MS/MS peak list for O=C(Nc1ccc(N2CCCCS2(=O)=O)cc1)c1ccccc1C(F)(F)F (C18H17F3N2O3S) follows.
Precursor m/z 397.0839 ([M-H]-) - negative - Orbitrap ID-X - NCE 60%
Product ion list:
> 63.962 (1000) "O2S-"
> 145.026 (446)
> 64.970 (176) "HO2S-"
> 171.092 (49)
> 159.055 (48)
> 185.071 (36)
> 143.061 (36)
> 245.071 (35)
